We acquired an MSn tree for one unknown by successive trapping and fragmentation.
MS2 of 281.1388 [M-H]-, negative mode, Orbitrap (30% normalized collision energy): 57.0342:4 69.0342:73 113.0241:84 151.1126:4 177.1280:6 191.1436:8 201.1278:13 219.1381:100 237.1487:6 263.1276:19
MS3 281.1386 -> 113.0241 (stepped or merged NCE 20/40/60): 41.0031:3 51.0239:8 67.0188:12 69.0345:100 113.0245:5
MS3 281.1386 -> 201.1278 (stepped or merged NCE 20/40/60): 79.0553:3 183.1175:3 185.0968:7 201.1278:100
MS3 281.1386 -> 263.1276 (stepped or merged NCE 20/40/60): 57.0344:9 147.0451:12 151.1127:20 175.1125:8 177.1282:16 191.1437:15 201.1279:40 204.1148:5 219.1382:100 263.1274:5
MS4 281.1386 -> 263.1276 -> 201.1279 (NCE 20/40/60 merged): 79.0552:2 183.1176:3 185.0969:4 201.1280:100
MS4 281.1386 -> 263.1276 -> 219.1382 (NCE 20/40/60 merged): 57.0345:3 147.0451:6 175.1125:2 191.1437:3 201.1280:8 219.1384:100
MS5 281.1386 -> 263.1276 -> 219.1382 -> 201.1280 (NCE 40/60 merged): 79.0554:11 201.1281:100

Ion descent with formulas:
C15H21O5- -(C10H16O2)-> C5H5O3-
C15H21O5- -(CH4O4)-> C14H17O-
C15H21O5- -(H2O)-> C15H19O4- -(CH2O3)-> C14H17O-
C15H21O5- -(H2O)-> C15H19O4- -(CO2)-> C14H19O2- -(H2O)-> C14H17O-
MolecularFormula: C15H22O5. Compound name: Lactarolide a. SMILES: CC1(C)CC2C(O)C3=C(CC(C)(O)C2C1)C(=O)OC3O. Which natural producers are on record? Lactarius scrobiculatus, Lactarius pallidus and others.
